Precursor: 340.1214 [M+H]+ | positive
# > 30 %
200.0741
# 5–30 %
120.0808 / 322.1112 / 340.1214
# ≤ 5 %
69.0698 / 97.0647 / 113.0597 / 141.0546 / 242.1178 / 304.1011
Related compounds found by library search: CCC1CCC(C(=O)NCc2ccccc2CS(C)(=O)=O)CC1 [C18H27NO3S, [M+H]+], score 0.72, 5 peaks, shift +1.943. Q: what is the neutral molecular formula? C16H21NO5S. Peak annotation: 322.1112 C16H20NO4S+, 200.0741 C9H14NO2S+, 120.0808 C8H10N+, 113.0597 C6H9O2+, 69.0698 C5H9+. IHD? 7. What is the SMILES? CS(=O)(=O)CCc1ccc(NC(=O)C2(C(=O)O)CCCC2)cc1. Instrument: Orbitrap ID-X. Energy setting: 15% (normalized).
